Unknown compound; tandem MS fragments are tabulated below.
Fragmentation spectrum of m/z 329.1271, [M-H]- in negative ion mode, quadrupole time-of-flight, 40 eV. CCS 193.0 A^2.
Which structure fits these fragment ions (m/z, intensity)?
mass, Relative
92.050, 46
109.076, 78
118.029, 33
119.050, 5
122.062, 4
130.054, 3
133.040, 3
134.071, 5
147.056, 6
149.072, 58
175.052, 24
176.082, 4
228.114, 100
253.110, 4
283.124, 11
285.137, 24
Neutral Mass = 330.1328
Precursor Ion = C16H17N4O4-
Fragments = 285.137 C15H17N4O2-; 283.124 C15H15N4O2-; 228.114 C13H14N3O-; 175.052 C9H7N2O2-; 149.072 C8H9N2O-; 118.029 C7H4NO-; 109.076 C6H9N2-; 92.050 C6H6N-
Neutral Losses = CO2 (carbon dioxide) to 285.137, CH2O2 (formic acid (or H2O + CO)) to 283.124
Formula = C16H18N4O4
Rdbe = 10
Groups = carboxylic acid, amide, benzene ring, pyrazole
Smiles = Cc1nn(C)c(C)c1C(=O)Nc1ccc(C(=O)NCC(=O)O)cc1
Name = 2-{[4-(1,3,5-trimethyl-1H-pyrazole-4-amido)phenyl]formamido}acetic acid
